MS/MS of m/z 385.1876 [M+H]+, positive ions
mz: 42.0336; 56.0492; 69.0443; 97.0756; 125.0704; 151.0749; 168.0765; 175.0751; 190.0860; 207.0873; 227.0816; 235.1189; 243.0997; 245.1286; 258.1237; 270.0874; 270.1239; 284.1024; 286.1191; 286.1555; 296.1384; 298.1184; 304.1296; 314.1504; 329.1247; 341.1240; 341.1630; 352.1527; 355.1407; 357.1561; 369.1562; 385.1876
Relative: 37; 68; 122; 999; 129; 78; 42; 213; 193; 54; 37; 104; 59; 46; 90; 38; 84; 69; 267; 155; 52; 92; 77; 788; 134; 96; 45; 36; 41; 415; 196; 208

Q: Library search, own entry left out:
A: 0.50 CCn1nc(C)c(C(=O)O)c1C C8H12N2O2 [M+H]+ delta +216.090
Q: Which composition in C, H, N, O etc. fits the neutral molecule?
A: C20H24N4O4
Q: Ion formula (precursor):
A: C20H25N4O4+
Q: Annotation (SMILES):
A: COc1cc(C=Cc2nc3c(c(=O)n(CC)c(=O)n3CC)n2C)ccc1OC
Q: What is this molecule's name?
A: Istradefylline
Q: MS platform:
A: Orbitrap ID-X
Q: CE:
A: 45% (normalized)
